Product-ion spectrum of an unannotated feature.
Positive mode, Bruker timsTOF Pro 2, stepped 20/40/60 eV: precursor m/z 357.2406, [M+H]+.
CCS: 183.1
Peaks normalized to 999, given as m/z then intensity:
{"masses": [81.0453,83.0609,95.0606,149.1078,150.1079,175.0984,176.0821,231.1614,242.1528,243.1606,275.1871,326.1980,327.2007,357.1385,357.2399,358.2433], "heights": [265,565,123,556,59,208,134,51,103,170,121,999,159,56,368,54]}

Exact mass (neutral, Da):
356.2325
Any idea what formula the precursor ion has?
C19H29N6O+
Peak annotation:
326.1980 C18H24N5O+; 243.1606 C14H19N4+; 176.0821 C9H10N3O+; 175.0984 C9H11N4+; 149.1078 C9H13N2+; 95.0606 C5H7N2+; 83.0609 C4H7N2+; 81.0453 C4H5N2+
m/z 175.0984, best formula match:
C9H11N4+
From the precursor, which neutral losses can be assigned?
CH5N (methylamine) to 326.1980
Formula:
C19H28N6O
What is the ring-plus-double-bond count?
9
What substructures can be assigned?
lactam, secondary amine, imidazole, pyrazole
Proposed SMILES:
CN1C(=O)CCC(NCc2ccnn2C2CCCC2)C1c1nccn1C
Name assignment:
(5R,6R)-5-{[(1-cyclopentyl-1H-pyrazol-5-yl)methyl]amino}-1-methyl-6-(1-methyl-1H-imidazol-2-yl)piperidin-2-one
